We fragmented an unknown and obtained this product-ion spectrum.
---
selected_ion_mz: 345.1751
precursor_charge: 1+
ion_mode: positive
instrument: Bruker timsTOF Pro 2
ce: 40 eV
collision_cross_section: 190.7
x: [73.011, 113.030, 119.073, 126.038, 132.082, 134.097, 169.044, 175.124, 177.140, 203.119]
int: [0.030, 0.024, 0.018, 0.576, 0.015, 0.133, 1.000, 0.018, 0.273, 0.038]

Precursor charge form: [M+H]+. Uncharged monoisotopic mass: 344.1671. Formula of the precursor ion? C18H25N4OS+. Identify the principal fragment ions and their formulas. 203.119 C12H15N2O+; 177.140 C11H17N2+; 169.044 C7H9N2OS+; 134.097 C9H12N+; 126.038 C6H8NS+. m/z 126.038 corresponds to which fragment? C6H8NS+. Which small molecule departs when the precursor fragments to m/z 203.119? C6H10N2S. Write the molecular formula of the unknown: C18H24N4OS. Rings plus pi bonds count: 9. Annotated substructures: aniline nitrogen, urea, benzene ring, piperazine, thiazole. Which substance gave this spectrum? N-[2-(5-methyl-1,3-thiazol-2-yl)ethyl]-4-(2-methylphenyl)piperazine-1-carboxamide. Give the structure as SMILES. Cc1cnc(CCNC(=O)N2CCN(c3ccccc3C)CC2)s1.
